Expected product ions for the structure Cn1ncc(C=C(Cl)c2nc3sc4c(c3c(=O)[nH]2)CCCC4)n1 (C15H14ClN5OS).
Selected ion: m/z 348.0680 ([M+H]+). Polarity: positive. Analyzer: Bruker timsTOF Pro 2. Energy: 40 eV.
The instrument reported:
'312.092': 1.00
'348.068': 0.48
'180.048': 0.30
'170.012': 0.15
'285.071': 0.11
'152.017': 0.10
'284.061': 0.10
'142.018': 0.09
'305.063': 0.07
'278.026': 0.07
'269.076': 0.06
'304.031': 0.06
'270.073': 0.06
'179.041': 0.06
'305.038': 0.05
'277.012': 0.05
'306.050': 0.05
'169.029': 0.05
'133.052': 0.04
'152.054': 0.04
Ion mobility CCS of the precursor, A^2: 180.5
